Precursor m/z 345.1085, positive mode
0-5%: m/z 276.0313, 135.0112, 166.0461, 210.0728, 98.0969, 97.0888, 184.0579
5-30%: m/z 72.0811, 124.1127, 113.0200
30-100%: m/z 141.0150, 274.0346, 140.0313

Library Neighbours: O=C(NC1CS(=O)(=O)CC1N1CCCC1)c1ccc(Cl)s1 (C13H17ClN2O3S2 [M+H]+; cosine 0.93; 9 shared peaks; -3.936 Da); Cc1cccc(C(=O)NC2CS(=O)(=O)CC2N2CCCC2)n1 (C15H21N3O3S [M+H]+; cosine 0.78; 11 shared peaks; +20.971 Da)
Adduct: [M+H]+
Formula: C15H18F2N2O3S
Precursor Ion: C15H19F2N2O3S+
Smiles: C1CCN(C2CS(=O)(=O)CC2NC(=O)c2ccc(F)c(F)c2)C1
Instrument: Bruker timsTOF Pro 2
Collision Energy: 40 eV
Ccs: 178.2
